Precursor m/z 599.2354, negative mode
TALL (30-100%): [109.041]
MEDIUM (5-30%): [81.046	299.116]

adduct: [2M-H]-
formula: C15H16N4O3
precursor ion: C30H31N8O6-
fragments: 299.116 C15H15N4O3-; 109.041 C5H5N2O-; 81.046 C4H5N2-
smiles: c1c(C)nc(O)nc1C(=O)NC1CCOC1c1cccnc1
name: 2-hydroxy-6-methyl-N-[(2R,3S)-2-(pyridin-3-yl)oxolan-3-yl]pyrimidine-4-carboxamide
instrument: Bruker timsTOF Pro 2
collision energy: 60 eV
ccs: 289.5
